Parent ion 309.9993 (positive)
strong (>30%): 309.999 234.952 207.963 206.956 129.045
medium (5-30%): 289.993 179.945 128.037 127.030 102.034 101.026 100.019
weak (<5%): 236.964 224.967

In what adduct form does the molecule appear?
[M+H]+
Anyone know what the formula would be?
C12H9BrFN3O
Tentative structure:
O=C(NC1CC1F)c1cc(Br)c2nccnc2c1
Which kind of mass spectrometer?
Bruker timsTOF Pro 2
Collision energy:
stepped 20/40/60 eV
Collision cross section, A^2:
161.5
